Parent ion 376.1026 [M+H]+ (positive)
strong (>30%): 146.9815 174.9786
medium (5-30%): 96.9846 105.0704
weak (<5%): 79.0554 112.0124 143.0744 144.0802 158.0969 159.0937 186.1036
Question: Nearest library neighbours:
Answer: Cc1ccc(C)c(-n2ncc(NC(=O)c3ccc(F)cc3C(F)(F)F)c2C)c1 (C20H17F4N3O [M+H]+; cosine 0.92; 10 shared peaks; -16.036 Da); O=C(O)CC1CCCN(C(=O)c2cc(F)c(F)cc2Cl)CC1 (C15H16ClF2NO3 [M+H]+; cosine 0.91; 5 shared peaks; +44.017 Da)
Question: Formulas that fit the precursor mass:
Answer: C19H16ClF2N3O (+0.9 ppm), C15H20F2N3O2PS (-7.6 ppm), C22H12F3N3 (-8.0 ppm); 130 CHNOPSFCl formulas within 10 ppm
Question: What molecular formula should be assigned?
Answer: C19H16ClF2N3O
Question: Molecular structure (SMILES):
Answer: Cc1ccc(C)c(-n2ncc(NC(=O)c3cc(F)c(F)cc3Cl)c2C)c1
Question: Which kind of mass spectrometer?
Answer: Bruker timsTOF Pro 2
Question: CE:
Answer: 60 eV
Question: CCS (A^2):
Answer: 189.4
